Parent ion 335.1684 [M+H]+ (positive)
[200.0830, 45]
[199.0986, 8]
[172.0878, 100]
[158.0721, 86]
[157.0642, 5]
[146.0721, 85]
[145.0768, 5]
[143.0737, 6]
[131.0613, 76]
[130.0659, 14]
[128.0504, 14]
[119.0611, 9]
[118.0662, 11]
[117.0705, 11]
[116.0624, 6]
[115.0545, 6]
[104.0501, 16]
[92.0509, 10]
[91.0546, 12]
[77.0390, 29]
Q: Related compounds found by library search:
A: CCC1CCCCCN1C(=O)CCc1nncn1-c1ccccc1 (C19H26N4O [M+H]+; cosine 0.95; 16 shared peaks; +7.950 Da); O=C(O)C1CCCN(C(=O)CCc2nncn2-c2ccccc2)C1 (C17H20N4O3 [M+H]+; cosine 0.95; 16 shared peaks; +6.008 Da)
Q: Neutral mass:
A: 334.1605
Q: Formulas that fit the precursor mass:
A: C12H18N10O2 (-0.9 ppm), C17H20F2N4O (+1.8 ppm), C18H29Cl2F (-5.7 ppm); 39 CHNOPSFCl formulas within 10 ppm
Q: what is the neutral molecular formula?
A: C17H20F2N4O
Q: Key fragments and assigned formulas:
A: 200.0830 C11H10N3O+, 130.0659 C6H9FNO+, 77.0390 C6H5+
Q: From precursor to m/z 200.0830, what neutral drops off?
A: C6H11F2N
Q: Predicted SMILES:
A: O=C(CCc1nncn1-c1ccccc1)NCC1CCC(F)(F)C1
Q: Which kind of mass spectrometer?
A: Bruker timsTOF Pro 2
Q: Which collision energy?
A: 60 eV
Q: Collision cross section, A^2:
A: 179.9
